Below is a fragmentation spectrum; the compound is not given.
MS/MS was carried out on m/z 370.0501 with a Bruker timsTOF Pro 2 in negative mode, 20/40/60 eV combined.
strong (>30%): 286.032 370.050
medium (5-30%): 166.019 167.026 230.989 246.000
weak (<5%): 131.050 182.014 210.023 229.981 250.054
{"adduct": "[M-H]-", "formula": "C14H17ClF3NO3S", "smiles": "CCC(CC(F)(F)F)NS(=O)(=O)c1cc(Cl)c2c(c1)CC(C)O2"}
